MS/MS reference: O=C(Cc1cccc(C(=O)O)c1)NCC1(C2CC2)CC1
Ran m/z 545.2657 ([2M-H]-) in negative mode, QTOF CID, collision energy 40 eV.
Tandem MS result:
91.0546:10[C7H7-] 135.0448:3[C8H7O2-] 228.1375:7[C15H18NO-] 272.1294:100[C16H18NO3-]
CCS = 230.1
